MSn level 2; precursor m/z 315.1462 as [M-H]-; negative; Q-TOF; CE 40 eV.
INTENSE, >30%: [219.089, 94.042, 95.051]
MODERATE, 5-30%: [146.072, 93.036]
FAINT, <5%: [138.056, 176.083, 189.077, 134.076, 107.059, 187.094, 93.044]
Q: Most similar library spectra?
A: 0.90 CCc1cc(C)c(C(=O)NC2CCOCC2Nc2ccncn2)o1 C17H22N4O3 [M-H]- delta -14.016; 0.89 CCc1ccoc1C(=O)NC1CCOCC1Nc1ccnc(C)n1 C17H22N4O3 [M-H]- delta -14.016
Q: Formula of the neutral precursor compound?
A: C16H20N4O3
Q: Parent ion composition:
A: C16H19N4O3-
Q: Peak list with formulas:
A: 219.089 C10H11N4O2-; 176.083 C9H10N3O-; 146.072 C8H8N3-; 138.056 C7H8NO2-; 95.051 C6H7O-; 94.042 C4H4N3-; 93.036 C6H5O-
Q: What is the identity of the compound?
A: 3,5-dimethyl-N-[(3S,4S)-3-[(pyrimidin-4-yl)amino]oxan-4-yl]furan-2-carboxamide
Q: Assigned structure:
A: Cc1cc(C)c(C(=O)NC2CCOCC2Nc2ccncn2)o1
